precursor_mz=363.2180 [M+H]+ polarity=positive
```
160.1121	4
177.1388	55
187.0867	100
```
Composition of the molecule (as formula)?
C22H26N4O
Notes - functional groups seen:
methoxy; primary amine; tertiary amine; benzene ring; pyrrolidine; pyrazole
Output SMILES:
COc1ccc(-c2[nH]ncc2CN2CC(CN)C(c3ccccc3)C2)cc1
Instrument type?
Orbitrap ID-X
Collision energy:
NCE 30
